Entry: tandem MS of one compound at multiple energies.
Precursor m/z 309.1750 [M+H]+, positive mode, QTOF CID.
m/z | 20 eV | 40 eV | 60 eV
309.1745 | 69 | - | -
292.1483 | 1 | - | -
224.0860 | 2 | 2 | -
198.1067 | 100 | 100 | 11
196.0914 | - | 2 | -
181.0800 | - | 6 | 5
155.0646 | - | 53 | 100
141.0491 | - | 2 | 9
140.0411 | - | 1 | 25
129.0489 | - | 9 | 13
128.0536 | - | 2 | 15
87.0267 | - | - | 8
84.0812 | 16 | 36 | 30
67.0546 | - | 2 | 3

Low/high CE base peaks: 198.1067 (C9H16N3S+) / 155.0646 (C7H11N2S+).
Fragment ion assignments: 198.1067 C9H16N3S+; 155.0646 C7H11N2S+; 140.0411 C6H8N2S+; 129.0489 C5H9N2S+; 84.0812 C5H10N+
Elemental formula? C15H24N4OS
What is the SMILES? c1(CC)cnc(N2CCN(C(=O)C(N)C3CCC3)CC2)s1
